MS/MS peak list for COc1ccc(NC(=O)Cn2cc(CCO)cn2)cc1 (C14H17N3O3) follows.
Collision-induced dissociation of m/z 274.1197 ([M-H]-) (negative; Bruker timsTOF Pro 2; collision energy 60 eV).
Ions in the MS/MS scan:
mz: 78.035, int: 100 | mz: 81.045, int: 10 | mz: 106.030, int: 71 | mz: 107.038, int: 15 | mz: 134.025, int: 90
CCS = 171.7
